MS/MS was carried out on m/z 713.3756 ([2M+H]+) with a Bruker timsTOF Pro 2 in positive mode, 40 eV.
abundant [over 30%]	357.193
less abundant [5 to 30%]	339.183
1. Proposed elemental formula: C19H24N4O3
2. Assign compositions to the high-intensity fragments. 357.193 C19H25N4O3+, 339.183 C19H23N4O2+
3. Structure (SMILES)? Cn1cnnc1C1CC(O)C(CNC(=O)C2(Oc3ccccc3)CC2)C1
